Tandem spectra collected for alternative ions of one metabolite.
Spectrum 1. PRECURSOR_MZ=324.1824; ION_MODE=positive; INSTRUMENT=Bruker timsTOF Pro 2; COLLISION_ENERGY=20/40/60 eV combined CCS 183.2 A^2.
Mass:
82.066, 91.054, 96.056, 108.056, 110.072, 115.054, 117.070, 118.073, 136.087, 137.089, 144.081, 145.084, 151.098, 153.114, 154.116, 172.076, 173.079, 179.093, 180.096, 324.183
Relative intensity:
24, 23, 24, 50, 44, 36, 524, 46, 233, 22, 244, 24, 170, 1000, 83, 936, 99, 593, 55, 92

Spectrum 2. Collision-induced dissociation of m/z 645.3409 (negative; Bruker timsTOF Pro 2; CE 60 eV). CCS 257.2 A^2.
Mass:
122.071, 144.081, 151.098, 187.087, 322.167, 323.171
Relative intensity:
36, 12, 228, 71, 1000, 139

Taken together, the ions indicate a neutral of 323.1751 from 324.1824 as [M+H]+, 323.1741 from 645.3409 as [2M-H]-.
Which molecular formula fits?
C18H21N5O
Identify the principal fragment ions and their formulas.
from the [M+H]+ precursor, 179.093 C8H11N4O+, 172.076 C11H10NO+, 153.114 C7H13N4+, 144.081 C10H10N+, 136.087 C7H10N3+
Resolved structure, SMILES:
[nH]1cnnc1C1CCN(C(=O)c2cc3c(C)c(C)ccc3[nH]2)CC1
